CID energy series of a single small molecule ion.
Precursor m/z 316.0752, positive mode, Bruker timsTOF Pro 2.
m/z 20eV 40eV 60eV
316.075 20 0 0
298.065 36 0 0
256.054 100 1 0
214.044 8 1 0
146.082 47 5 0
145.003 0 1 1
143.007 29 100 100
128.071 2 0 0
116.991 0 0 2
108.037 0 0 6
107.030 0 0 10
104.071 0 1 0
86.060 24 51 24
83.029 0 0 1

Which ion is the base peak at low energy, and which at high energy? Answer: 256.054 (C12H12ClFNO2+) and 143.007 (C7H5ClF+), respectively.
- Ion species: [M+H]+
- Which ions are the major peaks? 298.065 C14H14ClFNO3+, 256.054 C12H12ClFNO2+, 146.082 C6H12NO3+, 143.007 C7H5ClF+, 107.030 C7H4F+, 86.060 C4H8NO+
- So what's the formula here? C14H15ClFNO4
- Tentative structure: O=C(O)CC1COCCN1C(=O)Cc1c(F)cccc1Cl
